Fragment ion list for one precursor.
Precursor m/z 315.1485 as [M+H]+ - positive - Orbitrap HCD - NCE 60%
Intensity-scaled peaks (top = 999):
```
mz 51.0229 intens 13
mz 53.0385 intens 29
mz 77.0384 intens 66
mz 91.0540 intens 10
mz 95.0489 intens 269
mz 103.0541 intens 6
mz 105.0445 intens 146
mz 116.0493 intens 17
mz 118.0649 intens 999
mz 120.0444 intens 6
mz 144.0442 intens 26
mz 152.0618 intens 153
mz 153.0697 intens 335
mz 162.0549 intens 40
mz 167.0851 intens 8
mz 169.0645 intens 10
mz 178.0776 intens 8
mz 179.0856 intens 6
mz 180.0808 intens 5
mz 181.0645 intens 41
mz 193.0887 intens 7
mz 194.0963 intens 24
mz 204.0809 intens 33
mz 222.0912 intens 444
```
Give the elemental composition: C21H18N2O
Structure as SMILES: CC1=Nc2ccccc2C(O)(c2ccccc2)N1c1ccccc1
